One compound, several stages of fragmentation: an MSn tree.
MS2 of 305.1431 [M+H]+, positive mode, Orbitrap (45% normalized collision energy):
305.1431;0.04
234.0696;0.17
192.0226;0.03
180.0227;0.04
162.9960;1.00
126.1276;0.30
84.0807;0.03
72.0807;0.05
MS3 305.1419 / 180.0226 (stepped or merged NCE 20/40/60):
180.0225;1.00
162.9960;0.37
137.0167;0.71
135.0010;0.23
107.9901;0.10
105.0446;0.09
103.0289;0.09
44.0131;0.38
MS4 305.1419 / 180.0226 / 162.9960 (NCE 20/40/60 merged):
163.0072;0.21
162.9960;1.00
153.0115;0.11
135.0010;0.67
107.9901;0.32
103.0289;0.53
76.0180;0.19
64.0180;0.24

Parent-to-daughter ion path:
C15H21N4OS+, minus C8H15N gives C7H6N3OS+, minus H3N gives C7H3N2OS+
FORMULA	C15H20N4OS
SMILES	O=C(NCCCCN1CCCC1)c1ccc2nsnc2c1
